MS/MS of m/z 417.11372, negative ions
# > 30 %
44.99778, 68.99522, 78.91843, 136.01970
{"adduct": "[M+Cl]-", "formula": "C20H19FN4O3", "precursor_ion": "C20H19ClFN4O3-", "smiles": "O=C(NCC(=O)N1CCC(c2noc3cc(F)ccc23)CC1)c1cccnc1", "instrument": "Orbitrap ID-X", "collision_energy": "NCE 60"}
